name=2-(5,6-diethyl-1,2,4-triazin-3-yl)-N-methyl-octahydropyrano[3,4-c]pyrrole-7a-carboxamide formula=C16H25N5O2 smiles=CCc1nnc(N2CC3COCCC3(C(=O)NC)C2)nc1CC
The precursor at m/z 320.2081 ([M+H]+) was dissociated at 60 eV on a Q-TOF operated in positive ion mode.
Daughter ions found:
(191.130,345) (165.114,999) (153.114,371) (107.061,612) (94.065,388) (93.045,487) (79.054,462) (77.039,541)
